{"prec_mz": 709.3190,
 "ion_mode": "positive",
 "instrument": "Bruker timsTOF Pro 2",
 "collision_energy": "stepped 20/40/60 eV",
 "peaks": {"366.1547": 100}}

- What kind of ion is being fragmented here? [2M+Na]+
- Based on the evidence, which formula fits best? C17H21N5O3
- Molecular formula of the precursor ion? C34H42N10NaO6+
